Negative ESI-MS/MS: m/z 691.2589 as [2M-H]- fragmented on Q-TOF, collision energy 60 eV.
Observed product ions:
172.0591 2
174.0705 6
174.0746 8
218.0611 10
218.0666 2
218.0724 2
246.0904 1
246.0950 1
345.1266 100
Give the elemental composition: C18H19FN2O4. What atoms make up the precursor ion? C36H37F2N4O8-. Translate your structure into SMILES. Cn1c(C(=O)N2CCOC(C)(C(=O)O)C2)ccc1-c1ccc(F)cc1.
